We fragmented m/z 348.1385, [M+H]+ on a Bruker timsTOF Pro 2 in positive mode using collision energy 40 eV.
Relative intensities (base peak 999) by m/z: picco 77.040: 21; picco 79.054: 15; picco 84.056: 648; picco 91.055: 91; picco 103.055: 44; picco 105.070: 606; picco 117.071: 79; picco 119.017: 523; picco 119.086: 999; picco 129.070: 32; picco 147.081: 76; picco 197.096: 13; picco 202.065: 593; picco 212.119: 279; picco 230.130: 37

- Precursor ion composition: C17H22N3O3S+
- Any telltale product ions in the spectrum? 91.055 = benzyl/tropylium, 77.040 = phenyl
- What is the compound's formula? C17H21N3O3S
- What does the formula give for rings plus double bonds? 9
- Which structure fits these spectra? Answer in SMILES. Cc1cccc(CCC(=O)Nc2ccnn2C2CCS(=O)(=O)C2)c1
